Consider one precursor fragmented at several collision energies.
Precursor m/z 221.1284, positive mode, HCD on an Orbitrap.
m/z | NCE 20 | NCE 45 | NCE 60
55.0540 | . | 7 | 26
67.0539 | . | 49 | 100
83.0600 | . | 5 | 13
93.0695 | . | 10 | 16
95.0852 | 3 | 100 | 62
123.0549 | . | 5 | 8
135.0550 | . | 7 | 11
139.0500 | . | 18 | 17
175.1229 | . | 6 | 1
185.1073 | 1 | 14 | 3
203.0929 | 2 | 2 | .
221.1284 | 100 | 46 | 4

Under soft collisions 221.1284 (C12H17N2O2+) leads; under hard collisions 67.0539 (C5H7+) leads.
Adduct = [M+H]+
Fragments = 185.1073 C12H13N2+; 139.0500 C6H7N2O2+; 135.0550 C7H7N2O+; 95.0852 C7H11+; 93.0695 C7H9+; 83.0600 C4H7N2+; 67.0539 C5H7+; 55.0540 C4H7+
Formula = C12H16N2O2
Smiles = Cn1cc(C(=O)O)c(C2CC3CCC2C3)n1
